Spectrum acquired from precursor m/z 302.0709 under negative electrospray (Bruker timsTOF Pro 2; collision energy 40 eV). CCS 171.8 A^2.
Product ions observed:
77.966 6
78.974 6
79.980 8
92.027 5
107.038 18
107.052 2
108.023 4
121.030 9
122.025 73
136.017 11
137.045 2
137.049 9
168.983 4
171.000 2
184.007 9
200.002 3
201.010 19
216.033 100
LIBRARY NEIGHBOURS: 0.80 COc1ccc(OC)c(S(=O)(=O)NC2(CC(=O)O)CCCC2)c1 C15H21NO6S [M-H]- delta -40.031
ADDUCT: [M-H]-
FORMULA: C12H17NO6S
PRECURSOR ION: C12H16NO6S-
SMILES: COc1ccc(S(=O)(=O)NCC(C)C(=O)O)c(OC)c1
